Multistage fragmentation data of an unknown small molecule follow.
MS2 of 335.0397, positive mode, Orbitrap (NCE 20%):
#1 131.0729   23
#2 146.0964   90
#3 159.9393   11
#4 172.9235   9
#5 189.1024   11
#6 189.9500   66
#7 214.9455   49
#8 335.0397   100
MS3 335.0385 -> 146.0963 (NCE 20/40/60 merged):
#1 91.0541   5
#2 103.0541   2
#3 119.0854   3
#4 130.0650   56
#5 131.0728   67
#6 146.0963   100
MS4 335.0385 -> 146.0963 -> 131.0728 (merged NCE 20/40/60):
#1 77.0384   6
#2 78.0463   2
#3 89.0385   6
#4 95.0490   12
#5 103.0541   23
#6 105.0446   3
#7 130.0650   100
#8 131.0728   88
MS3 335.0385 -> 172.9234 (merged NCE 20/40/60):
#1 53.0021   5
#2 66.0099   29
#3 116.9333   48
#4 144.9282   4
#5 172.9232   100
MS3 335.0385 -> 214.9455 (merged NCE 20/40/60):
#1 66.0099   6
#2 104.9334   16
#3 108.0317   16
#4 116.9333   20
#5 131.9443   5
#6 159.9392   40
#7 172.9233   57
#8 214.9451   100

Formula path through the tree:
C15H16BrN2O2+ -(C5H4BrNO2)-> C10H12N+ -(CH3)-> C9H9N+
C15H16BrN2O2+ -(C10H14N2)-> C5H2BrO2+
C15H16BrN2O2+ -(C9H12)-> C6H4BrN2O2+
What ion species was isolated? [M+H]+
Anyone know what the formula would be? C15H15BrN2O2
Title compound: 5-bromo-N'-(mesitylmethylene)-2-furohydrazide
Give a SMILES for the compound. Cc1cc(C)c(C=NNC(=O)c2ccc(Br)o2)c(C)c1
